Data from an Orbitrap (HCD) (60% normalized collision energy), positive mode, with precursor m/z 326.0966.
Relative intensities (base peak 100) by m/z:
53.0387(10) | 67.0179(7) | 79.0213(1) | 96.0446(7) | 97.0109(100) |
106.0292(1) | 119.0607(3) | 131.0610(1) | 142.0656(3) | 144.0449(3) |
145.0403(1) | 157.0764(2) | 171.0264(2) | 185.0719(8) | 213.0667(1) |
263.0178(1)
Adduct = [M+H]+
Neutral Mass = 325.0885
Precursor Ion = C17H16N3O2S+
Fragments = 185.0719 C11H9N2O+, 119.0607 C7H7N2+, 97.0109 C5H5S+, 96.0446 C5H6NO+, 67.0179 C4H3O+, 53.0387 C4H5+
Formula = C17H15N3O2S
Rdbe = 12
Groups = lactam; benzene ring; thiophene
Smiles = O=C1CC(c2nc(-c3ccccc3)no2)CN1Cc1cccs1
